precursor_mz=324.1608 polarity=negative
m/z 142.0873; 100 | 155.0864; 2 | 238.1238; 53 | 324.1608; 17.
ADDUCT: [M-H]-
CANDIDATE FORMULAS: C20H23NO3 (+0.9 ppm), C13H23N7OS (-1.2 ppm), C18H25F2NS (+1.5 ppm), C12H27N3O5S (+2.9 ppm); 31 CHNOPSFCl formulas within 10 ppm
FORMULA: C20H23NO3
FRAGMENTS: 238.1238 C16H16NO-; 142.0873 C7H12NO2-
SMILES: c1ccc2cc(CCC(=O)N(CC(C)C(=O)O)C3CC3)ccc2c1
INSTRUMENT: Bruker timsTOF Pro 2
COLLISION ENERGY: 20 eV
CCS: 182.9
